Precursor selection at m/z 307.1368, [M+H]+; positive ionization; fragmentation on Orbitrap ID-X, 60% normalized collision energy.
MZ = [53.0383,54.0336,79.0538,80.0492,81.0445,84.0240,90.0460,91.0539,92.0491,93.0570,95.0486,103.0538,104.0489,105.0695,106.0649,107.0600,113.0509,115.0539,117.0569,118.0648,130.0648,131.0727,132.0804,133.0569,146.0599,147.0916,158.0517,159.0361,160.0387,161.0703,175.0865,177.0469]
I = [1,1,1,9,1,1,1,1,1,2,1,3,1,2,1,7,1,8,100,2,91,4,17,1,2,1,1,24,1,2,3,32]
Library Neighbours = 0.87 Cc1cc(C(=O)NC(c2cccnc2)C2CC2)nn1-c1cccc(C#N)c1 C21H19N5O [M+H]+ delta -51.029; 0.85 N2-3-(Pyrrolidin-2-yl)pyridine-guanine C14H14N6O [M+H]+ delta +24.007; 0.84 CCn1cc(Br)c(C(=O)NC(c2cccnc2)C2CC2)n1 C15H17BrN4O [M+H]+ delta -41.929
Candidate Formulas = C7H18ClF3N8 (+0.1 ppm), C15H16F2N4O (+1.0 ppm), C9H18N6O6 (+2.4 ppm), C12H17F3N4O2 (-2.7 ppm), C12H23ClN4OS (+4.6 ppm); 16 CHNOPSFCl formulas within 5 ppm
Formula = C15H16F2N4O
Precursor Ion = C15H17F2N4O+
Groups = amide, pyridine, pyrazole
Smiles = FC(F)c1cc(C(=O)NC(c2cccnc2)C2CC2)nn1C
